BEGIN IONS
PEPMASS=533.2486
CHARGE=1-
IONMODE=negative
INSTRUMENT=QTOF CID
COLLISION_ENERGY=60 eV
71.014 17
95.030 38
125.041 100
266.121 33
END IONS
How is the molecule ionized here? [2M-H]-. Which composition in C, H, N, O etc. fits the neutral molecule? C14H18FNO3. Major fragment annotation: 125.041 C7H6FO-; 95.030 C6H4F-; 71.014 C3H3O2-. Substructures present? carboxylic acid; tertiary amine; benzene ring; morpholine; aryl fluoride. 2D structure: CC1CN(CCC(=O)O)CC(c2ccc(F)cc2)O1.
